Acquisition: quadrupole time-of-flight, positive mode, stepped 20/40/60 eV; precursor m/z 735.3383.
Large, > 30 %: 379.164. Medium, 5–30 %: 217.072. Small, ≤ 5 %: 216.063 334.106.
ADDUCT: [2M+Na]+
NEUTRAL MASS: 356.1736
FORMULA: C20H24N2O4
SMILES: CCc1ccc(NC(=O)COc2c(OC)cccc2C(=O)N(C)C)cc1
